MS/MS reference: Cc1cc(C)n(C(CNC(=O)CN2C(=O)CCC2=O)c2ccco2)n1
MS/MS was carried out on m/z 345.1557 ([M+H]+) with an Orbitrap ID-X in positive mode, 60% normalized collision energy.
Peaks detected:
+++ over 30%	112.0389 [C5H6NO2+], 84.0440 [C4H6NO+], 110.0596 [C6H8NO+]
++ 5 to 30%	130.0494, 97.0756 [C5H9N2+], 82.0647 [C5H8N+], 67.0538 [C5H7+], 56.0492 [C3H6N+]
+ up to 5%	132.0440 [C8H6NO+], 100.0389 [C4H6NO2+], 140.0338 [C6H6NO3+], 150.0547 [C8H8NO2+]
